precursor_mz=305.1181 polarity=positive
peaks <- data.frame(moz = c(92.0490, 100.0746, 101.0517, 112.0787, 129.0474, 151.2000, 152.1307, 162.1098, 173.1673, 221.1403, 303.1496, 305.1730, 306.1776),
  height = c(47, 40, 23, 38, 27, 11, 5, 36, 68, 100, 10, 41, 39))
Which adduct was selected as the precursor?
[M+H]+
What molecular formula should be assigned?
C15H17ClN4O
What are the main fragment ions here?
100.0746 C5H10NO+, 92.0490 C6H6N+
Structural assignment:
CC1CN(C(=O)c2c[nH]nc2-c2ccccc2Cl)CCN1
Instrument:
Bruker timsTOF Pro 2
Energy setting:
stepped 20/40/60 eV
CCS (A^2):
175.6
